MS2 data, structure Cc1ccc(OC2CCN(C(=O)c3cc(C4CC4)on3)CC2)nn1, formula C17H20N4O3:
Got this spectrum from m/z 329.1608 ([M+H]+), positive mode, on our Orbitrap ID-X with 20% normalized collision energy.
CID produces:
{67.0541, 106} = C5H7+
{69.0334, 62} = C4H5O+
{84.0806, 50} = C5H10N+
{110.0599, 145} = C6H8NO+
{111.0551, 112} = C5H7N2O+
{153.0658, 52} = C7H9N2O2+
{165.0658, 543} = C8H9N2O2+
{219.1128, 1000} = C12H15N2O2+
